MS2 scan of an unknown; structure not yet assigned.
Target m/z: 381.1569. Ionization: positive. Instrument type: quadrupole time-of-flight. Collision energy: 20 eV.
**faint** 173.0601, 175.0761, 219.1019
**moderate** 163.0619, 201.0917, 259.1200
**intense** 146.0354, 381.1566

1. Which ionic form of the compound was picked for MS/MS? [M+H]+
2. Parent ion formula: C20H21N4O4+
3. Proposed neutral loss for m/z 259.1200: C7H6O2
4. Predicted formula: C20H20N4O4
5. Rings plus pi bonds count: 13
6. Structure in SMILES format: O=C(NCC1(c2ccc3c(c2)OCO3)CCOCC1)c1cnn2cccnc12
